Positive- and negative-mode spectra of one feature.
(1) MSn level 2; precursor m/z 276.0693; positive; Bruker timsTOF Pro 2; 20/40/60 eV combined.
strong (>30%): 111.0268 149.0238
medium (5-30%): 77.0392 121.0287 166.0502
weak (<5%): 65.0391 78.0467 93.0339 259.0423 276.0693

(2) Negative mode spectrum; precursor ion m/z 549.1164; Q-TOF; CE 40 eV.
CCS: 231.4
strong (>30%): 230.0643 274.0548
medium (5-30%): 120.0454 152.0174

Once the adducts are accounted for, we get 275.0620 from 276.0693 as [M+H]+; 275.0618 from 549.1164 as [2M-H]-.
Formula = C14H13NO3S
Fragments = from the [2M-H]- precursor, 274.0548 C14H12NO3S-, 230.0643 C13H12NOS-, 152.0174 C7H6NOS-, 120.0454 C7H6NO-
Smiles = O=C(O)c1cccc(C(=O)NCCc2ccsc2)c1
